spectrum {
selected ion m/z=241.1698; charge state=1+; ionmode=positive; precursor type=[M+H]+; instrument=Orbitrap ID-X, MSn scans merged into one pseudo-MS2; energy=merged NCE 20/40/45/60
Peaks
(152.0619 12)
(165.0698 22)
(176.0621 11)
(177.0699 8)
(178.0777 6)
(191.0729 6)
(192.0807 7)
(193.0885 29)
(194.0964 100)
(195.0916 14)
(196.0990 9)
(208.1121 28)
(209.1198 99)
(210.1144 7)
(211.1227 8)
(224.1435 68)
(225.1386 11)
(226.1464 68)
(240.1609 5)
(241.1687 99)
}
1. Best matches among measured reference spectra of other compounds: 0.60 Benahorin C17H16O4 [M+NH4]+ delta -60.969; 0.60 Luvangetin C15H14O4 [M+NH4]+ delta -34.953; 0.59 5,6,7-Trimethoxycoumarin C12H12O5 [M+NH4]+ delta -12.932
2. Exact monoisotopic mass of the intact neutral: 240.1626
3. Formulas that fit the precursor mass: C16H20N2 (-0.5 ppm), C6H18F2N8 (+1.1 ppm)
4. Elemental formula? C16H20N2
5. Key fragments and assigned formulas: 226.1464 C15H18N2+, 224.1435 C16H18N+, 209.1198 C15H15N+, 194.0964 C14H12N+, 193.0885 C14H11N+
6. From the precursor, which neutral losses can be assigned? CH3 (a methyl radical) to 226.1464, H3N (ammonia) to 224.1435
7. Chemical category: Benzenoids > Benzene and substituted derivatives > Biphenyls and derivatives
8. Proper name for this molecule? 3,3',5,5'-Tetramethylbenzidine
9. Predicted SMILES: Cc1cc(-c2cc(C)c(N)c(C)c2)cc(C)c1N
